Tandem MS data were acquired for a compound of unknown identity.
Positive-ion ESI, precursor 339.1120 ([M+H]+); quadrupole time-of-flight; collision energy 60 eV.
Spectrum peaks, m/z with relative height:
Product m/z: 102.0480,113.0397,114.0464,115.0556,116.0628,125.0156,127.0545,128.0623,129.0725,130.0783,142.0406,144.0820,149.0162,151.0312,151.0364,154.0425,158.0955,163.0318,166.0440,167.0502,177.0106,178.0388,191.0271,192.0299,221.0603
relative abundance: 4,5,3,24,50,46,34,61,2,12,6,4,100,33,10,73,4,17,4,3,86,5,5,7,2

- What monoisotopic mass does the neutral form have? 338.1033
- Interpreted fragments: 177.0106 C10H6ClO+, 154.0425 C8H9ClN+, 151.0312 C9H8Cl+, 149.0162 C9H6Cl+, 128.0623 C10H8+, 127.0545 C10H7+, 125.0156 C7H6Cl+, 116.0628 C9H8+
- Diagnostic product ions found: 125.0156 = chlorobenzyl
- Anyone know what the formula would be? C16H19ClN2O4
- Which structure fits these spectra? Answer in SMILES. CN(CC(=O)O)C(=O)C1CCC(=O)N(C)C1c1cccc(Cl)c1
